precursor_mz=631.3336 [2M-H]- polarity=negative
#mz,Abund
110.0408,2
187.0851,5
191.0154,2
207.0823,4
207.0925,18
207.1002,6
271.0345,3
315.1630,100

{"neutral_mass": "316.1699", "formula": "C17H21FN4O", "smiles": "CCc1cc(CNC(=O)C2CCN(c3ccccc3F)C2)[nH]n1", "name": "N-[(3-ethyl-1H-pyrazol-5-yl)methyl]-1-(2-fluorophenyl)pyrrolidine-3-carboxamide", "instrument": "Bruker timsTOF Pro 2", "collision_energy": "20/40/60 eV combined", "ccs": "239.8"}
